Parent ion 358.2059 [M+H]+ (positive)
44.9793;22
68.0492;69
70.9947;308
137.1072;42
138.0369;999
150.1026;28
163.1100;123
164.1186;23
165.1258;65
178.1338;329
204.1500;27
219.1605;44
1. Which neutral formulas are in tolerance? C19H27N5S (-0.3 ppm), C15H32FNO5S (+0.3 ppm), C11H31N7O2S2 (+1.6 ppm), C14H30F2N3O3P (-1.9 ppm), C18H31NO4S (+3.5 ppm); 19 CHNOPSFCl formulas within 5 ppm
2. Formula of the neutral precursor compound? C19H27N5S
3. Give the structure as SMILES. CC(C)(C)c1cc(N2CCN(Cc3csc(C4CC4)n3)CC2)ncn1
4. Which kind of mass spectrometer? Orbitrap ID-X
5. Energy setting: NCE 60%
